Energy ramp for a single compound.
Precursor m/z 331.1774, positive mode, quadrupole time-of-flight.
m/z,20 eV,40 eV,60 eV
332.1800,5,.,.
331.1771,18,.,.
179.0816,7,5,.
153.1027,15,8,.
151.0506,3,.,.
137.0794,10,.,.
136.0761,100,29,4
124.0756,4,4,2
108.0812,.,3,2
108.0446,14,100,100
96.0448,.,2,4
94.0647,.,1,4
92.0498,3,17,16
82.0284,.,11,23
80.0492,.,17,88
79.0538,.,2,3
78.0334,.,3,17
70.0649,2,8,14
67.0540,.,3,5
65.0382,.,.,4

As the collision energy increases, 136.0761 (C8H10NO+) gives way to 108.0446 (C6H6NO+) as the dominant ion.
Adduct: [M+H]+
Fragments: 153.1027 C8H13N2O+, 136.0761 C8H10NO+, 108.0446 C6H6NO+, 92.0498 C6H6N+, 82.0284 C4H4NO+, 80.0492 C5H6N+, 78.0334 C5H4N+, 70.0649 C4H8N+
Formula: C17H22N4O3
Smiles: CCOc1ncccc1CNC(=O)N1CCCC1c1cc(C)no1
